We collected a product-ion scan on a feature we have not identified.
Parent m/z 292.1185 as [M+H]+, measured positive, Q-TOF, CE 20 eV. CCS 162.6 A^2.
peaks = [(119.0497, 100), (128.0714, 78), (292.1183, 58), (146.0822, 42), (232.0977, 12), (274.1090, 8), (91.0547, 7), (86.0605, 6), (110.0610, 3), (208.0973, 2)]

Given [M+H]+, one obtains M = 292.1185 - 1.0073 = 291.1112 Da.
Within 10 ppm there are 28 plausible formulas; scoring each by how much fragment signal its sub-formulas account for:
C8H17N7O3S -0.5 ppm, 100%
C15H17NO5 +1.9 ppm, 100%
C9H18N5O4P +5.4 ppm, 100%
C8H14FN7O4 +7.2 ppm, 100%
Rather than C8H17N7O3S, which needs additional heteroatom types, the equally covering C15H17NO5 is selected (+1.9 ppm, RDBE 8).
Fragment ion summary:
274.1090 C15H16NO4+, loss of water (H2O)
232.0977 C13H14NO3+, loss of acetic acid (C2H4O2)
146.0822 C6H12NO3+, loss of C9H6O2
128.0714 C6H10NO2+, loss of C9H8O3
119.0497 C8H7O+, loss of C7H11NO4
91.0547 C7H7+, loss of C8H11NO5; benzyl/tropylium
86.0605 C4H8NO+, loss of C11H10O4
The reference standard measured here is 2-[4-(2,3-dihydro-1-benzofuran-3-carbonyl)morpholin-2-yl]acetic acid, C15H17NO5, O=C(O)CC1CN(C(=O)C2COc3ccccc32)CCO1.
